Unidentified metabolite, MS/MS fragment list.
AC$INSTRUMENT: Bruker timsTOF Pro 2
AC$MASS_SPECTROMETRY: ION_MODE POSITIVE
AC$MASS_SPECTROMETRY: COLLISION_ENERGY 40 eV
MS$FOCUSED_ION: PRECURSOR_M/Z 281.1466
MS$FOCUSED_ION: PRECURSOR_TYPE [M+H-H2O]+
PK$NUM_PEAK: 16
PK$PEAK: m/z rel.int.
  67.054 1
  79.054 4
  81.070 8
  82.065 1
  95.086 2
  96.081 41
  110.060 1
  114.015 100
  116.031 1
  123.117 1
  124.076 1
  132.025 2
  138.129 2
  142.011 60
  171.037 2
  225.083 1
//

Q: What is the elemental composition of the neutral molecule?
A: C15H20F2N2O2
Q: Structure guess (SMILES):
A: O=C(c1ncc(F)cc1F)N1CCCC1(CO)CC(C)C
